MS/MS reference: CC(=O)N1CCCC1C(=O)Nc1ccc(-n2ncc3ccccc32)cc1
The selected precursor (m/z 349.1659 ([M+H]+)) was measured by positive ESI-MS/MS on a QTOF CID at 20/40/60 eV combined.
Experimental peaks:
- major: 70.065 [C4H8N+], 112.076 [C6H10NO+], 140.071 [C7H10NO2+]
- minor: 210.103 [C13H12N3+]
CCS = 191.4
